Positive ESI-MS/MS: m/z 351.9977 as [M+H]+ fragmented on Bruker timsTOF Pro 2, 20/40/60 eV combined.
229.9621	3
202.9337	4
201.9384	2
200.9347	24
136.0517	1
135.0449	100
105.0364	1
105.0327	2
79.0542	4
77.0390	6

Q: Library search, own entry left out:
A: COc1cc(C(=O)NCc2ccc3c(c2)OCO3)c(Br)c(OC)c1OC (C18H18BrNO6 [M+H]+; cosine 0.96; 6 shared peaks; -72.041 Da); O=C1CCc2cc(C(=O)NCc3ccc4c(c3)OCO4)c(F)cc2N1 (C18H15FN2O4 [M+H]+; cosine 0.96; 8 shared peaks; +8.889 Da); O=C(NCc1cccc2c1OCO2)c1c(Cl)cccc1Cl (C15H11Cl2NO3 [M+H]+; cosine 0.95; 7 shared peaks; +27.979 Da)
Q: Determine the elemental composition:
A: C15H11BrFNO3
Q: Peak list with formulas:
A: 229.9621 C8H6BrFNO+; 200.9347 C7H3BrFO+; 79.0542 C6H7+; 77.0390 C6H5+
Q: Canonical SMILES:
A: O=C(NCc1ccc2c(c1)OCO2)c1ccc(Br)cc1F
Q: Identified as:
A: N-[(1,3-dioxaindan-5-yl)methyl]-4-bromo-2-fluorobenzamide
